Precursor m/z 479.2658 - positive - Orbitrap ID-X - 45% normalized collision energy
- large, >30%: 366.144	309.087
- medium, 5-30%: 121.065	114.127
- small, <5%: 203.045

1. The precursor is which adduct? [M+H]+
2. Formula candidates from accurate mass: C27H34N4O4 (+1.1 ppm), C27H42O3S2 (+2.1 ppm), C15H37F3N10S2 (-2.3 ppm), C28H35FN4S (+3.9 ppm), C13H39N10O5PS (+4.6 ppm); 78 CHNOPSFCl formulas within 5 ppm
3. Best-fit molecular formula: C27H34N4O4
4. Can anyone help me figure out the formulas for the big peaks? 366.144 C20H20N3O4+; 309.087 C17H13N2O4+; 121.065 C8H9O+; 114.127 C7H16N+
5. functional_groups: amide, methoxy, tertiary amine, benzene ring, piperidine, pyrimidine
6. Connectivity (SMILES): C(CCN1CCCCC1CC)NC(=O)c1ccc2c(=O)n(Cc3ccc(OC)cc3)c(=O)[nH]c2c1
7. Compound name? N-(3-(2-ethylpiperidin-1-yl)propyl)-3-(4-methoxybenzyl)-2,4-dioxo-1,2,3,4-tetrahydroquinazoline-7-carboxamide
